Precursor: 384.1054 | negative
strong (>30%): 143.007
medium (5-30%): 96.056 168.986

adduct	[M+Cl]-
candidate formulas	C18H21ClFN3O (+0.8 ppm), C10H19N7O7 (+4.0 ppm), C17H26Cl2FNO (-4.4 ppm); 30 CHNOPSFCl formulas within 5 ppm
formula	C18H21ClFN3O
fragments	168.986 C8H3ClFO-; 143.007 C7H5ClF-; 96.056 C4H6N3-
rdbe	9
smiles	Cc1cc(NC(=O)Cc2ccc(F)c(Cl)c2)n(C2CCCCC2)n1
instrument	Orbitrap ID-X
collision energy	NCE 60
